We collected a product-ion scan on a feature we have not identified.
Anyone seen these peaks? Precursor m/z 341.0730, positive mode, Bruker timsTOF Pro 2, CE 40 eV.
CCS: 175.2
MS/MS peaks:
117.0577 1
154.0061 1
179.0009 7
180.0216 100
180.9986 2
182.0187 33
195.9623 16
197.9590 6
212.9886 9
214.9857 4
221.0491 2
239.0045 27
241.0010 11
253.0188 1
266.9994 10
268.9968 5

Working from [M+H]+: M = 341.0730 - 1.0073 = 340.0657 Da.
Accurate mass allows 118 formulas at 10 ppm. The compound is C15H17ClN2O3S (+2.6 ppm, 8 rings plus double bonds).
MS2 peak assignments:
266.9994 C11H8ClN2O2S+, loss of C4H10O
239.0045 C10H8ClN2OS+, loss of C5H10O2
212.9886 C8H6ClN2OS+, loss of C7H12O2
195.9623 C8H3ClNOS+, loss of C7H15NO2
179.0009 C8H4ClN2O+, loss of C7H14O2S
Bond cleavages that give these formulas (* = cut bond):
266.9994 *C(=O)C(C)Sc1nc2cc(Cl)ccc2c(=O)n1*
212.9886 *Sc1nc2cc(Cl)ccc2c(=O)n1*
179.0009 *c1nc2cc(Cl)ccc2c(=O)n1*
Solution: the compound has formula C15H17ClN2O3S and SMILES CCCn1c(SC(C)C(=O)OC)nc2cc(Cl)ccc2c1=O.
